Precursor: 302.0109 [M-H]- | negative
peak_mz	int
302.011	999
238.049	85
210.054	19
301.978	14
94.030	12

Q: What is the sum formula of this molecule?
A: C12H8F3NO3S
Q: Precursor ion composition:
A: C12H7F3NO3S-
Q: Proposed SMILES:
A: O=S(=O)(c1cccc(C(F)(F)F)c1)c1ccc(O)cn1
Q: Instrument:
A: Orbitrap ID-X
Q: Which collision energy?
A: NCE 20
